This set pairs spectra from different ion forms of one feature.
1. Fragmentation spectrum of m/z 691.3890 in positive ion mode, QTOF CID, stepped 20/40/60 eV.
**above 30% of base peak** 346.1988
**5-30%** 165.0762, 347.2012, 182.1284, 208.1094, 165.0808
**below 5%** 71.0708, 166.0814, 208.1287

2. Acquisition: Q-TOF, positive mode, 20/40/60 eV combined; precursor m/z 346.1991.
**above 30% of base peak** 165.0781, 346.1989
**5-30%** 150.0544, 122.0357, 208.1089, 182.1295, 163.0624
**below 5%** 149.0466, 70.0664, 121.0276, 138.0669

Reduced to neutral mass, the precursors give 345.1909 from 691.3890 as [2M+H]+; 345.1918 from 346.1991 as [M+H]+.
Q: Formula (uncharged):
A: C16H23N7O2
Q: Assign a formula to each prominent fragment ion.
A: from the [2M+H]+ precursor, 346.1988 C16H24N7O2+; 208.1094 C10H14N3O2+; 182.1284 C9H16N3O+; 165.0762 C7H9N4O+
Q: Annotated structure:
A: CC(C)c1nc(C2CCCN2C(=O)Nc2cnc(N(C)C)nc2)no1
